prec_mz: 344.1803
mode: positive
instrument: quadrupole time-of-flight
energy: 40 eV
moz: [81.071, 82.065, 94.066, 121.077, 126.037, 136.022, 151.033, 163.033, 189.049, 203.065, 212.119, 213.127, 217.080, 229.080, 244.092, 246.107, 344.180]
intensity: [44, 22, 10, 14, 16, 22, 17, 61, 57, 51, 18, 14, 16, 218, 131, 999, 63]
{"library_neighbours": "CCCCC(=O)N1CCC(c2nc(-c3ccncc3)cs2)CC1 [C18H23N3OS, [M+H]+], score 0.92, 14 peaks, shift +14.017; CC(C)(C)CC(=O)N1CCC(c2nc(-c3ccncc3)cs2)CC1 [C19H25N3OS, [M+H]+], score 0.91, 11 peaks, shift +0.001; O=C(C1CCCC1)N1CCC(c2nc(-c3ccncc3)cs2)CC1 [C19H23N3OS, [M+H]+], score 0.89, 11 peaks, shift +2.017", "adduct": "[M+H]+", "formula": "C19H25N3OS", "fragments": "246.107 C13H16N3S+; 244.092 C13H14N3S+; 229.080 C13H13N2S+; 189.049 C10H9N2S+; 163.033 C8H7N2S+", "smiles": "CC(C)CCC(=O)N1CCC(c2nc(-c3ccncc3)cs2)CC1"}
